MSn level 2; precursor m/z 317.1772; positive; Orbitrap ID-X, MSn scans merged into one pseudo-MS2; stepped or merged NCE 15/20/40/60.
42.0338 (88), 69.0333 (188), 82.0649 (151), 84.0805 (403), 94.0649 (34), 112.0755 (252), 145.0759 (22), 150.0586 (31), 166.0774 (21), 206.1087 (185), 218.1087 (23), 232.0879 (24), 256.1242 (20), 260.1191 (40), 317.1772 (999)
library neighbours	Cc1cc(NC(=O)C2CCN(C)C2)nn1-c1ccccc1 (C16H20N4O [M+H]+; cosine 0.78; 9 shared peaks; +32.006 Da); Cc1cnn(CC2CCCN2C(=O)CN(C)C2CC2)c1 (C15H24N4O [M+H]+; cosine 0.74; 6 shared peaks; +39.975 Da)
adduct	[M+H]+
neutral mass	316.1699
candidate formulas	C17H21FN4O (-0.1 ppm), C9H23ClF2N8 (-1.0 ppm), C19H25ClN2 (-2.2 ppm); 13 CHNOPSFCl formulas within 5 ppm
formula	C17H21FN4O
precursor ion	C17H22FN4O+
fragments	260.1191 C14H15FN3O+; 206.1087 C11H13FN3+; 112.0755 C6H10NO+; 94.0649 C6H8N+; 84.0805 C5H10N+; 82.0649 C5H8N+; 69.0333 C4H5O+; 42.0338 C2H4N+
groups	amide, tertiary amine, benzene ring, pyrrolidine, pyrazole, aryl fluoride
smiles	Cc1cc(C)n(-c2ccc(NC(=O)C3CCN(C)C3)cc2F)n1
